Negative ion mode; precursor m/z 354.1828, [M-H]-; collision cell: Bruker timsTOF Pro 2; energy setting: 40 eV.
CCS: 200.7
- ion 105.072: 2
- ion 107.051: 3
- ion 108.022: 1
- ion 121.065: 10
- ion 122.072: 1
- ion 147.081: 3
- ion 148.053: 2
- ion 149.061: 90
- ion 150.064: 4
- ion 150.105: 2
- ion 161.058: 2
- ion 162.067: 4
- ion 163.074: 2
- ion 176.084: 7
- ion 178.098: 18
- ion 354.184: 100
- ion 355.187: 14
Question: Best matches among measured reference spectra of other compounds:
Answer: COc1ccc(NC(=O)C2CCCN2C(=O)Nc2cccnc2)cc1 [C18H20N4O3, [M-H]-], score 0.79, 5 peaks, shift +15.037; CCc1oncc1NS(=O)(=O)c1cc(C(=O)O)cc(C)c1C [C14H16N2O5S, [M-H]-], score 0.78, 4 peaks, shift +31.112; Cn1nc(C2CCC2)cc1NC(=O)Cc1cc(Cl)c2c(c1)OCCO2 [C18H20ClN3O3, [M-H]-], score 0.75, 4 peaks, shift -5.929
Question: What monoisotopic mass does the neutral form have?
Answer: 355.1896
Question: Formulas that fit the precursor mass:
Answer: C11H27FN7O3P (+1.1 ppm), C20H25N3O3 (+1.4 ppm), C12H29N5O5S (+3.2 ppm), C18H22FN7 (-5.6 ppm), C15H23F2N7O (-8.8 ppm); 44 CHNOPSFCl formulas within 10 ppm
Question: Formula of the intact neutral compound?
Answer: C20H25N3O3
Question: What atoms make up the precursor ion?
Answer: C20H24N3O3-
Question: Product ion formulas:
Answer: 178.098 C9H12N3O-; 176.084 C9H10N3O-; 162.067 C8H8N3O-; 149.061 C9H9O2-; 147.081 C10H11O-; 121.065 C8H9O-; 107.051 C7H7O-
Question: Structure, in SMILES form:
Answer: O=C(Nc1cnc(C(C)(C)C)nc1)C(C)(C)c1ccc2c(c1)OCCO2
